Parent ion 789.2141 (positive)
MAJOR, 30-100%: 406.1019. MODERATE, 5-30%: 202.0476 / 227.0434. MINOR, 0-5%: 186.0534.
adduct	[2M+Na]+
neutral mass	383.1117
formula	C19H17N3O6
name	N-[4-(3,4-dimethoxyphenyl)-1,2,5-oxadiazol-3-yl]-2,3-dihydro-1,4-benzodioxine-2-carboxamide
smiles	COc1cc(-c2nonc2NC(=O)C2COc3ccccc3O2)ccc1OC
instrument	Bruker timsTOF Pro 2
collision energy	40 eV
ccs	277.9
